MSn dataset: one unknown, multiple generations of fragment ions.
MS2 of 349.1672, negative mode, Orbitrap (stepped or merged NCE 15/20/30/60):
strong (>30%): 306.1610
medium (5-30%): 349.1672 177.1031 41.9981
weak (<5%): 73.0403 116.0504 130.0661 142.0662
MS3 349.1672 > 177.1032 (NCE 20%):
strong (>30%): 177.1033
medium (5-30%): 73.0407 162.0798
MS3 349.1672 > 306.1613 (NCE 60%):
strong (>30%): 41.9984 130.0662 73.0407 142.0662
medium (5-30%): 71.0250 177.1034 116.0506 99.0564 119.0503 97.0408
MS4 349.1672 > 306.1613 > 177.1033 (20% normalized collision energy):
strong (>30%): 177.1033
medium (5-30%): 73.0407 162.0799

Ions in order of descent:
C20H21N4O2- -(C10H8N2O)-> C10H13N2O-
C20H21N4O2- -(CHNO)-> C19H20N3O- -(C9H7N)-> C10H13N2O-
{"adduct": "[M-H]-", "formula": "C20H22N4O2", "smiles": "CC(NC(=O)C(Cc1c[nH]c2ccccc12)NC(N)=O)c1ccccc1"}
